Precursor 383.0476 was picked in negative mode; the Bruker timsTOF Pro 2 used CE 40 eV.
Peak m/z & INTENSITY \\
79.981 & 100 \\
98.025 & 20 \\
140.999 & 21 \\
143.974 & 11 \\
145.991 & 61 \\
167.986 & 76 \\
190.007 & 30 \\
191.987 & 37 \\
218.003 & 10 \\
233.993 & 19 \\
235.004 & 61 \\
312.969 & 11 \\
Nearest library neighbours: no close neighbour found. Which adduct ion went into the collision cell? [M-H]-. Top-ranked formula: C16H17ClN2O5S. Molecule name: N-[5-chloro-2-(cyclobutylmethoxy)phenyl]-5-sulfamoylfuran-3-carboxamide. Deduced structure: NS(=O)(=O)c1cc(C(=O)Nc2cc(Cl)ccc2OCC2CCC2)co1.
